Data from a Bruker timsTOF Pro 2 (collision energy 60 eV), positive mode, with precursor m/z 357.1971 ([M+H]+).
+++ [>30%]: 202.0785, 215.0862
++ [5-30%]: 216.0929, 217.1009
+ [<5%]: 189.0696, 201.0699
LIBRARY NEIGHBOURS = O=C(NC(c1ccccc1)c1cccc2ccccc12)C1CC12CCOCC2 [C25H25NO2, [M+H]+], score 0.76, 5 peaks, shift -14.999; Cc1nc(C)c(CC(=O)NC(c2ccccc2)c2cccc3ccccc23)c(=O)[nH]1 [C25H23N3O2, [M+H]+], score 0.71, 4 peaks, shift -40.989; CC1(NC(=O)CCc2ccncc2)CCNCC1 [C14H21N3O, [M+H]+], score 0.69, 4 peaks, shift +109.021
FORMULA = C24H24N2O
FRAGMENTS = 217.1009 C17H13+, 216.0929 C17H12+, 215.0862 C17H11+
SMILES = O=C(NC(c1ccccc1)c1cccc2ccccc12)C1CC12CCNC2
